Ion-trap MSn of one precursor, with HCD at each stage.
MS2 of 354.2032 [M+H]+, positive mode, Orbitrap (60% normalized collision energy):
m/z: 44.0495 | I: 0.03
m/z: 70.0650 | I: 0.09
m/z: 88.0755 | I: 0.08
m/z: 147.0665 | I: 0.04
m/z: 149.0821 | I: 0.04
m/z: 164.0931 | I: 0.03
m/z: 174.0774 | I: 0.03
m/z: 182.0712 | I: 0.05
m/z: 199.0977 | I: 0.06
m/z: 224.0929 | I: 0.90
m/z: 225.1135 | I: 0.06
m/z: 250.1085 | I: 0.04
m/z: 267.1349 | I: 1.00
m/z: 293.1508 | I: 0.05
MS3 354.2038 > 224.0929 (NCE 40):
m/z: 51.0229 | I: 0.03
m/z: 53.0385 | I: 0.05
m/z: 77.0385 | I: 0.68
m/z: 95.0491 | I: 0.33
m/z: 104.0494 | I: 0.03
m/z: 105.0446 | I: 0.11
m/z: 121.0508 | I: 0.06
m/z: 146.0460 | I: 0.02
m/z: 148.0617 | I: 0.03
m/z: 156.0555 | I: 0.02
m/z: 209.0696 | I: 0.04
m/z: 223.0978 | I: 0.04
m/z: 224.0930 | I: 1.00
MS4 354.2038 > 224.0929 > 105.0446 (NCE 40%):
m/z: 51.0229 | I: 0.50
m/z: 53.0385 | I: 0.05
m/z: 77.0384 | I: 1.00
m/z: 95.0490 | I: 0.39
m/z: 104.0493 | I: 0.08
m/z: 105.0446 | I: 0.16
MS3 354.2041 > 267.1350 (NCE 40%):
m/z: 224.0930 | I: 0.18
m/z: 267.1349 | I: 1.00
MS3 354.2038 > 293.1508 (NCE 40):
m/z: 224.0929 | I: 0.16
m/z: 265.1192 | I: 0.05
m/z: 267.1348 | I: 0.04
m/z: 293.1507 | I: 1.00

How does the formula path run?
C18H24N7O+ -(C6H14N2O)-> C12H10N5+
C18H24N7O+ -(C4H9NO)-> C14H15N6+
C18H24N7O+ -(C2H7NO)-> C16H17N6+
Suggest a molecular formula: C18H23N7O. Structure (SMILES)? Cn1ncc2c(Nc3ccccc3)nc(N3CCN(CCO)CC3)nc21.
